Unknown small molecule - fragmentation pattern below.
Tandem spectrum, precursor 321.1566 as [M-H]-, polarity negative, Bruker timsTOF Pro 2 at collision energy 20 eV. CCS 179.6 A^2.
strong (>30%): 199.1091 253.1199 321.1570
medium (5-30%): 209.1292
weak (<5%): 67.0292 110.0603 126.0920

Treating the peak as [M-H]- leaves a neutral of 321.1566 + 1.0073 = 322.1639 Da.
27 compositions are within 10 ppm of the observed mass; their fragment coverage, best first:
C15H22N4O4 -0.7 ppm, 100%
C10H23ClN8O2 +1.9 ppm, 100%
C16H18N8 -4.9 ppm, 100%
Tied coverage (C15H22N4O4 / C16H18N8). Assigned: C15H22N4O4 | -0.7 ppm | RDBE 7
Candidate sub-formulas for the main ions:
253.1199 C12H17N2O4-, loss of C3H4N2
209.1292 C11H17N2O2-, loss of C4H4N2O2
199.1091 C9H15N2O3-, loss of C6H6N2O
110.0603 C6H8NO-, loss of C9H13N3O3
Likely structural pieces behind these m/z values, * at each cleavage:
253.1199 *CCC(=O)N1CC(C(=O)N(C)C)CCC1C(=O)O
209.1292 *CCC(=O)N1CC(C(=O)N(C)C)CCC1*
199.1091 *N1CC(C(=O)N(C)C)CCC1C(=O)O
The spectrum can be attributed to 5-(dimethylcarbamoyl)-1-[3-(1H-pyrazol-1-yl)propanoyl]piperidine-2-carboxylic acid, C15H22N4O4, C(Cn1cccn1)C(=O)N1CC(C(=O)N(C)C)CCC1C(=O)O.
